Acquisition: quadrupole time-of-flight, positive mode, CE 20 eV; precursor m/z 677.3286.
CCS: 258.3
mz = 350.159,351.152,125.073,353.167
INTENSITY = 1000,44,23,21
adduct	[2M+Na]+
formula	C17H21N5O2
rdbe	10
smiles	CCNC(=O)CNC(=O)Nc1c2c(nn1-c1ccccc1)CCC2
